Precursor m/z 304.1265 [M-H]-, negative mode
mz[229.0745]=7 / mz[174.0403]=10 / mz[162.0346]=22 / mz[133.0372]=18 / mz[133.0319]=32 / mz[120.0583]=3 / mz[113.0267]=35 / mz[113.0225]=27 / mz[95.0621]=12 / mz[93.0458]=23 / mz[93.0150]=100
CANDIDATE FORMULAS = C16H17F2N3O (-0.6 ppm), C13H18F3N3O2 (-4.4 ppm), C9H22F2N3O4P (+7.1 ppm); 27 CHNOPSFCl formulas within 10 ppm
FORMULA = C16H17F2N3O
FRAGMENTS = 133.0319 C8H4FN-; 113.0225 C6H3F2-; 93.0458 C5H5N2-; 93.0150 C6H2F-
SMILES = CCn1cc(C(=O)NC(c2cc(F)ccc2F)C2CC2)cn1
INSTRUMENT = Bruker timsTOF Pro 2
COLLISION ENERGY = 40 eV
CCS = 175.4
